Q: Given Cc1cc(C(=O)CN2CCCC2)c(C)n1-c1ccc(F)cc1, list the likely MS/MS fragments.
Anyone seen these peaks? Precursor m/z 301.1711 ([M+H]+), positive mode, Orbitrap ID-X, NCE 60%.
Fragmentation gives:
**tall** 84.0805
**medium** 202.1029
**short** 42.0337, 55.0541, 188.0872
